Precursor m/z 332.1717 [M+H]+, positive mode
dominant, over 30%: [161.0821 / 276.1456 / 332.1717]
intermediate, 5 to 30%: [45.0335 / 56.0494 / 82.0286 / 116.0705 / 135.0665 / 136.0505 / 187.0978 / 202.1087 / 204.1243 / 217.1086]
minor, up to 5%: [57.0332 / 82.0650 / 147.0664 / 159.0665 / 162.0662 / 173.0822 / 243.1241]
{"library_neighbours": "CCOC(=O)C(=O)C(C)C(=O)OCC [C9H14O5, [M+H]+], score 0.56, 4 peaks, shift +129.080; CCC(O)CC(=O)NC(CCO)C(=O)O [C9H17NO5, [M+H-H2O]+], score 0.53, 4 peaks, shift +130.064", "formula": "C16H21N5O3", "fragments": "276.1456 C13H18N5O2+; 187.0978 C10H11N4+; 161.0821 C8H9N4+; 116.0705 C5H10NO2+; 45.0335 C2H5O+", "smiles": "CCc1nc(-c2ccc(N3CCN(C(=O)COC)CC3)nc2)no1", "instrument": "Orbitrap ID-X, MSn scans merged into one pseudo-MS2", "collision_energy": "NCE 15/20/30/40/60 merged"}
